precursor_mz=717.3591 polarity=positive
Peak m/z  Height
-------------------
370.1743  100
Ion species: [2M+Na]+. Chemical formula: C18H25N3O4. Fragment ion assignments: 370.1743 C18H25N3NaO4+. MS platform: Bruker timsTOF Pro 2. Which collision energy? 20/40/60 eV combined. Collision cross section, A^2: 260.9.
